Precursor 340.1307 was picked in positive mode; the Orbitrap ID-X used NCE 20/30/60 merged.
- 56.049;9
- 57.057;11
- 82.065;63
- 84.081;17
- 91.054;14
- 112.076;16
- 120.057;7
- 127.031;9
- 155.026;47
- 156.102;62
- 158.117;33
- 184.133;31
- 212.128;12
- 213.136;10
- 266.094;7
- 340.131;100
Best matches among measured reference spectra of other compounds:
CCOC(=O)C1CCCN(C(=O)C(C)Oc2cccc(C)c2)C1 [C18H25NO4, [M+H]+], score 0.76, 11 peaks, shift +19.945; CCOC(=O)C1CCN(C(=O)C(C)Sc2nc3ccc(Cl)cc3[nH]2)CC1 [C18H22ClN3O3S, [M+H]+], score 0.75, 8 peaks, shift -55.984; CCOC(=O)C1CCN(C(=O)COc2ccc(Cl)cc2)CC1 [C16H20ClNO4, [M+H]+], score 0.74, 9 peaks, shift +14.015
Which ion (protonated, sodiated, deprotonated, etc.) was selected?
[M+H]+
Monoisotopic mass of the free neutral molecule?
339.1237
State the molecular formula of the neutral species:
C17H22ClNO4
Structure, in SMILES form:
CCOC(=O)C1CCN(C(=O)C(C)Oc2cccc(Cl)c2)CC1
